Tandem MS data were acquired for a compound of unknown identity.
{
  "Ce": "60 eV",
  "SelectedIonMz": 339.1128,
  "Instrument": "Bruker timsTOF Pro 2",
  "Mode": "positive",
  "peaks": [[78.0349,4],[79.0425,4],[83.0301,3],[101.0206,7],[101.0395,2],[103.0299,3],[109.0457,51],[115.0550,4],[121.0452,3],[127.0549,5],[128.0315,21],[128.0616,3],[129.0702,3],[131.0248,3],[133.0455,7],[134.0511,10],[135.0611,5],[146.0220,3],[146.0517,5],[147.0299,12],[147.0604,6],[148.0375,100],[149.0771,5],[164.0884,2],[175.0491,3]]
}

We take [M+H]+, so the intact neutral weighs 339.1128 - 1.0073 = 338.1055 Da.
Accurate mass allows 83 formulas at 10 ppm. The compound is C17H14F4N2O (+3.8 ppm, 10 rings plus double bonds).
Fragment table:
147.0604 C10H8F+, loss of C7H7F3N2O
146.0517 C10H7F+, loss of C7H8F3N2O
134.0511 C9H7F+, loss of C8H8F3N2O
129.0702 C10H9+, loss of C7H6F4N2O
128.0616 C10H8+, loss of C7H7F4N2O
Annotated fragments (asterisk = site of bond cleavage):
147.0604 *CCC(C*)c1ccc(F)cc1
Best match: 4-[3-(4-fluorophenyl)pyrrolidine-1-carbonyl]-3-(trifluoromethyl)pyridine (C17H14F4N2O), SMILES O=C(c1ccncc1C(F)(F)F)N1CCC(c2ccc(F)cc2)C1
